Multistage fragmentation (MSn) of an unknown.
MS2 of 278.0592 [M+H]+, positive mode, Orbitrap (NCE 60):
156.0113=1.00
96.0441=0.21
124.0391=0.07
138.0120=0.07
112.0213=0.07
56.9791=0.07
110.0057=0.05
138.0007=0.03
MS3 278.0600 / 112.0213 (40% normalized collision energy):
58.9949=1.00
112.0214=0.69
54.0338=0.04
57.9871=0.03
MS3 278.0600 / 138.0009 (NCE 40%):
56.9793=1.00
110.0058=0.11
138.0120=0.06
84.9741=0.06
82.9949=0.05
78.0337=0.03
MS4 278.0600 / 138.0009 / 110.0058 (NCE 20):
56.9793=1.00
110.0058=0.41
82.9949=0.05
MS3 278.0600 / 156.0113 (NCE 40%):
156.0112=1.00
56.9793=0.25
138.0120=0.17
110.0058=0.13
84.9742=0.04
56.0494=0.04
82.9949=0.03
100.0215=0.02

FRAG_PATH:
C12H12N3O3S+, minus C7H6N2O3 gives C5H6NS+
C12H12N3O3S+, minus C6H8N2O2 gives C6H4NOS+, minus CO gives C5H4NS+
C12H12N3O3S+, minus C6H6N2O gives C6H6NO2S+
Proposed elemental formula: C12H11N3O3S. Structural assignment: O=C(O)c1csc(CCNC(=O)c2ccccn2)n1.
